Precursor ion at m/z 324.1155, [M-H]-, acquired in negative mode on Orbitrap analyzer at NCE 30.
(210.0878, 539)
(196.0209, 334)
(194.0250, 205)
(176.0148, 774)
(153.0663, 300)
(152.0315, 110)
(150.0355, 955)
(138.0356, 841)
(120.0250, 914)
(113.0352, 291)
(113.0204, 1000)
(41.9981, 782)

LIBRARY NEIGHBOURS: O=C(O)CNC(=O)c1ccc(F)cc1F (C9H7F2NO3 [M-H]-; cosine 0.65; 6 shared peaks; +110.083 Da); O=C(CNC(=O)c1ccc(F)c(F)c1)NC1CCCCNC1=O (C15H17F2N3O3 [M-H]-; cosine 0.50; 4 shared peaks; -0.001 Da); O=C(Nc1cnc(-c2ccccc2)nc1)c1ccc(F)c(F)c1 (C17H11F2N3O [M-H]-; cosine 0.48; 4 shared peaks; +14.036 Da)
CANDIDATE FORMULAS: C10H17F6N3O2 (+0.9 ppm), C12H22Cl2FN5 (-2.6 ppm), C15H17F2N3O3 (-3.1 ppm); 23 CHNOPSFCl formulas within 5 ppm
FORMULA: C15H17F2N3O3
FRAGMENTS: 138.0356 C7H5FNO-, 120.0250 C7H3FN-, 113.0204 C6H3F2-
GROUPS: amide, lactam, benzene ring, piperazine, aryl fluoride
SMILES: CC1CN(C(=O)CNC(=O)c2ccc(F)cc2F)CC(=O)N1C
